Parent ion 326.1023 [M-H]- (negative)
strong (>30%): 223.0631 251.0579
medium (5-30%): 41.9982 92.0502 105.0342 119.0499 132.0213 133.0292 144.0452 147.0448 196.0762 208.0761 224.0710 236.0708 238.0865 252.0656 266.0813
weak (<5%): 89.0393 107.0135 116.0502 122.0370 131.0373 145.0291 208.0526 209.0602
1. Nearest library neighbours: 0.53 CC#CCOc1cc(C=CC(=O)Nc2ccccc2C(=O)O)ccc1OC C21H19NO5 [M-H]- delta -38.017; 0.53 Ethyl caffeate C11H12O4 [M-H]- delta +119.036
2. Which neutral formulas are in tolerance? C13H18ClN5O3 (-0.7 ppm), C12H26NO3PS2 (+1.2 ppm), C18H17NO5 (-3.4 ppm), C10H19ClFN5O4 (-4.2 ppm), C9H19F2N7S2 (-4.8 ppm); 29 CHNOPSFCl formulas within 5 ppm
3. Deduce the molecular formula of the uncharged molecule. C18H17NO5
4. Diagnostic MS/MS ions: 41.9982 = cyanate
5. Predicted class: Cinnamic acids and derivatives / Cinnamic acid amides
6. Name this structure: tranilast
7. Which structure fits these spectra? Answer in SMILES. COc1ccc(C=CC(=O)Nc2ccccc2C(=O)O)cc1OC
8. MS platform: Orbitrap ID-X
9. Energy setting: 60% (normalized)
